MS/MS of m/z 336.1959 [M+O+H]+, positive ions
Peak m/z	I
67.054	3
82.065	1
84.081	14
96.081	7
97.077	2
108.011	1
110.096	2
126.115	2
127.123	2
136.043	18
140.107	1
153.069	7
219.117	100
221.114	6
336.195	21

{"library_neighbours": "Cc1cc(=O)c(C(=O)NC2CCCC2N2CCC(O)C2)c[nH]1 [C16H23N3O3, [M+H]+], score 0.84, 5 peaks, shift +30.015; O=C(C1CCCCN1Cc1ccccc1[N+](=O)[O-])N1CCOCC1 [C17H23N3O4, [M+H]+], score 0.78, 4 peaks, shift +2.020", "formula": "C14H29N3O3S", "precursor_ion": "C14H30N3O4S+", "fragments": "219.117 C9H19N2O2S+, 153.069 C4H13N2O2S+, 136.043 C4H10NO2S+, 96.081 C6H10N+, 84.081 C5H10N+", "smiles": "CCS(=O)(=O)NCCNC1CCCC1N1CCC(OC)C1", "name": "N-(2-{[(1R,2S)-2-(3-methoxypyrrolidin-1-yl)cyclopentyl]amino}ethyl)ethane-1-sulfonamide", "instrument": "Bruker timsTOF Pro 2", "collision_energy": "20/40/60 eV combined", "ccs": "173.7"}
